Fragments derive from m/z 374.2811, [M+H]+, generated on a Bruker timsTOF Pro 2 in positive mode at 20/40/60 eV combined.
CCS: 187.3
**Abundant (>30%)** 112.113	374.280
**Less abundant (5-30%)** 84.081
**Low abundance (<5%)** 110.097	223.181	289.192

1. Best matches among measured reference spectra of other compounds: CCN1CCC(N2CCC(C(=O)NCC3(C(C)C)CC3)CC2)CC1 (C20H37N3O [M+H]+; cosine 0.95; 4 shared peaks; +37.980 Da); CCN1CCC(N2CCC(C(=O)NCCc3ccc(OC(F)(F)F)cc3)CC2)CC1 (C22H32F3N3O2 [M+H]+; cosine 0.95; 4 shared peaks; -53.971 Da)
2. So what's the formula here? C22H35N3O2
3. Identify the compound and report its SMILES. CCN1CCC(N2CCC(C(=O)NCc3ccc(COC)cc3)CC2)CC1
